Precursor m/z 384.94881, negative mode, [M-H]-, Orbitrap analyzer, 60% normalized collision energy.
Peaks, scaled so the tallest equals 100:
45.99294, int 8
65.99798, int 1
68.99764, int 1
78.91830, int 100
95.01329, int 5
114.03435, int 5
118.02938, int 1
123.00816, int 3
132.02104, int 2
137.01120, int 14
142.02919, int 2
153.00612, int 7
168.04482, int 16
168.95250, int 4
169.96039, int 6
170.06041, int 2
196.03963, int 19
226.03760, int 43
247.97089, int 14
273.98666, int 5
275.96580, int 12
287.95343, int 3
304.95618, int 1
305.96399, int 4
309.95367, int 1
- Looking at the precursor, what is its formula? C13H10BrN2O5S-
- Which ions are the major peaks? 169.96039 C6H5BrN-; 168.95250 C6H4BrN-; 137.01120 C6H3NO3-; 78.91830 Br-; 45.99294 NO2-
- Suggest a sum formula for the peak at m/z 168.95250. C6H4BrN-
- Which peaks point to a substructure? 78.91830 = bromide
- Give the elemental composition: C13H11BrN2O5S
- Which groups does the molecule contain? methoxy, aniline nitrogen, nitro, sulfonamide, benzene ring, aryl bromide
- 2D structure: COc1ccc(S(=O)(=O)Nc2ccc(Br)cc2)cc1[N+](=O)[O-]
